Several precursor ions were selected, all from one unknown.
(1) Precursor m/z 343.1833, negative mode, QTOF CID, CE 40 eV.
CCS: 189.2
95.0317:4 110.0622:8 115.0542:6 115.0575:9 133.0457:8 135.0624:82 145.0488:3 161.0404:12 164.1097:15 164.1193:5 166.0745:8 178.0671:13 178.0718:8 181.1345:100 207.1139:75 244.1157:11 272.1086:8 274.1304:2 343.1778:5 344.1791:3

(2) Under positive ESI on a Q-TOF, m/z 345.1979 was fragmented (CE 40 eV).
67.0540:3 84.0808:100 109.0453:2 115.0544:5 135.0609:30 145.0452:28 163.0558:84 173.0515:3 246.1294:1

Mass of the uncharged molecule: 344.1906 from 343.1833 as [M-H]-; 344.1906 from 345.1979 as [M+H]+.
{"formula": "C20H25FN2O2", "fragments": "from the [M-H]- precursor, 207.1139 C11H15N2O2-, 181.1345 C10H17N2O-, 178.0671 C10H9FNO-, 161.0404 C10H6FO-, 135.0624 C9H8F-", "smiles": "O=C(NC1(C(=O)NCC2CC2)CCCC1)C1CC1c1cccc(F)c1"}
